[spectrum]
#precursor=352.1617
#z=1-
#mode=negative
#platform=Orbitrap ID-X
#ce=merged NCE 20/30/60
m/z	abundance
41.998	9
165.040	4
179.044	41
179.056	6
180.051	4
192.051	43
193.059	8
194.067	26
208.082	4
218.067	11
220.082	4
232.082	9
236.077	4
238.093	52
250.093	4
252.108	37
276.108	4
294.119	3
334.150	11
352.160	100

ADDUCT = [M-H]-
FORMULA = C15H23N5O5
FRAGMENTS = 334.150 C15H20N5O4-; 252.108 C10H14N5O3-; 238.093 C9H12N5O3-; 232.082 C10H10N5O2-; 218.067 C9H8N5O2-; 194.067 C7H8N5O2-; 192.051 C7H6N5O2-; 41.998 CNO-
SMILES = C=CCOCC(O)Cn1c(NCC(C)O)nc2c1c(=O)[nH]c(=O)n2C
